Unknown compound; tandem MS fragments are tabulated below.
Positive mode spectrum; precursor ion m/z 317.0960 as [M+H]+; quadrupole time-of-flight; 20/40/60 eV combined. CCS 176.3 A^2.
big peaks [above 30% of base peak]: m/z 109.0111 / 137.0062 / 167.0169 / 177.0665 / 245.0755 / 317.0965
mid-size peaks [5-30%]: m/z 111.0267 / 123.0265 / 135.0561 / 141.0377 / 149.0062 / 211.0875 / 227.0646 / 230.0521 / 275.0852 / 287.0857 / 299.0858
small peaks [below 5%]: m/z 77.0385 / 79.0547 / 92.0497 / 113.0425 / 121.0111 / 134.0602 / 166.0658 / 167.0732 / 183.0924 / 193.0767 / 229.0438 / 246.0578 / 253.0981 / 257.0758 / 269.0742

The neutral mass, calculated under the [M+H]+ assumption, is 317.0960 - 1.0073 = 316.0887 Da.
A 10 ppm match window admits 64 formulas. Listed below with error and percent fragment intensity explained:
C9H16N8OS2 -0.4 ppm, 77%
C16H16N2O3S +1.8 ppm, 100%
C11H17ClN6OS +4.5 ppm, 97%
C10H17N6O2PS +5.0 ppm, 99%
Top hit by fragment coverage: C16H16N2O3S [+1.8 ppm, RDBE 10]
Peak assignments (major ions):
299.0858 C16H15N2O2S+, loss of water (H2O)
287.0857 C15H15N2O2S+, loss of formaldehyde (CH2O)
245.0755 C13H13N2OS+, loss of C3H4O2
177.0665 C9H9N2O2+, loss of C7H8OS
167.0169 C8H7O2S+, loss of C8H10N2O
137.0062 C7H5OS+, loss of C9H12N2O2
109.0111 C6H5S+, loss of C10H12N2O3
Structure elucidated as CC(=O)Nc1cccc(NC(=O)c2cc3c(s2)CCOC3)c1; its formula is C16H16N2O3S.
